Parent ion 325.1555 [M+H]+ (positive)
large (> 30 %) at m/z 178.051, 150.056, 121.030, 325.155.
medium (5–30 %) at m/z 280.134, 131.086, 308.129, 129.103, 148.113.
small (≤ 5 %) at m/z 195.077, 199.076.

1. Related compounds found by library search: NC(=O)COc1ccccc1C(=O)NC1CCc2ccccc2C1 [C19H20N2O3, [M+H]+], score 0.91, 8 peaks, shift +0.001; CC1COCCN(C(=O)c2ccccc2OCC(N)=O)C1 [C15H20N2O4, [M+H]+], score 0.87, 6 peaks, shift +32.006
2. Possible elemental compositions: C19H20N2O3 (+2.6 ppm), C7H20F4N8S (+4.5 ppm), C10H25N6O2PS (-4.7 ppm), C14H20F4N2O2 (+6.6 ppm), C16H21F5O (-9.4 ppm); 43 CHNOPSFCl formulas within 10 ppm
3. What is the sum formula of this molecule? C19H20N2O3
4. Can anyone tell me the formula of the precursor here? C19H21N2O3+
5. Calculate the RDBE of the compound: 11
6. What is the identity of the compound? 2-(carbamoylmethoxy)-N-[(1r,3r)-3-phenylcyclobutyl]benzamide
7. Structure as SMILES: NC(=O)COc1ccccc1C(=O)NC1CC(c2ccccc2)C1
8. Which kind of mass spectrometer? Bruker timsTOF Pro 2
9. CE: 20 eV
10. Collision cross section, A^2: 185.0
